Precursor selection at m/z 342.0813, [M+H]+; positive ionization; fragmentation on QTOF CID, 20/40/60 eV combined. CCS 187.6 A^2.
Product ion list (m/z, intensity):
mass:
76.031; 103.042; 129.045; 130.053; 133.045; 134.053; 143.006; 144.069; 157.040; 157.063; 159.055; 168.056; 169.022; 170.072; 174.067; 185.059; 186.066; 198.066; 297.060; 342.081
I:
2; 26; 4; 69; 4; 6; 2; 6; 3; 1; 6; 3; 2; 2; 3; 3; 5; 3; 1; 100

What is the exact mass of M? 341.0731. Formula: C18H13ClFN3O. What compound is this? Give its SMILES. O=C(NC1CC1c1ccc(Cl)c(F)c1)c1ccnc2ccncc12.
